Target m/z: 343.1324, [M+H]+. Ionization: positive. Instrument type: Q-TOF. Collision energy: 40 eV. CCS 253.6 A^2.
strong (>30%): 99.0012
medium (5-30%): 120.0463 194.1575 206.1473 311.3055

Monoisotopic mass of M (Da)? 342.1247. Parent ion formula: C18H20ClN4O+. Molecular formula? C18H19ClN4O. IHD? 11. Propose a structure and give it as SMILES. c1ccnc(-c2noc(CN(Cc3cccc(Cl)c3)C(C)C)n2)c1.
